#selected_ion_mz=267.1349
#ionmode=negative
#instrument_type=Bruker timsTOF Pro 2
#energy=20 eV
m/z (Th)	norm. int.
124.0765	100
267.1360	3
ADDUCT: [M-H]-
NEUTRAL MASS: 268.1423
CANDIDATE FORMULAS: C13H20N2O4 (-0.5 ppm), C13H26ClFS (-2.2 ppm), C12H25ClO4 (-7.3 ppm), C11H19F3N2O2 (+8.6 ppm); 17 CHNOPSFCl formulas within 10 ppm
FORMULA: C13H20N2O4
FRAGMENTS: 124.0765 C7H10NO-
SMILES: CC(C(=O)O)C(C)NC(=O)c1cc(C(C)(C)C)on1
